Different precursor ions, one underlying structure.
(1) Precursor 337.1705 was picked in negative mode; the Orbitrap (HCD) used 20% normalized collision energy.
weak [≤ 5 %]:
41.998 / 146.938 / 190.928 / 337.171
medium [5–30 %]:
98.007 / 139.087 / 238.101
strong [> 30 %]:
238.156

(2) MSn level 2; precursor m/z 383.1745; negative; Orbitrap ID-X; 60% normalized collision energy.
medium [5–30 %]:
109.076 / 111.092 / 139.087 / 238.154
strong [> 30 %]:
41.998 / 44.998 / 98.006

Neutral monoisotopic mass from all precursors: 338.1778 from 337.1705 as [M-H]-; 338.1763 from 383.1745 as [M+HCOO]-.
What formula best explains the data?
C16H26N4O2S
Fragmentation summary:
from the [M-H]- precursor, 238.156 C12H20N3O2-, 238.101 C11H16N3OS-, 139.087 C7H11N2O-, 98.007 C4H4NS-, 41.998 CNO-
SMILES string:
CC(C)(C)NC(=O)N1CCC(CNC(=O)Nc2cccs2)CC1
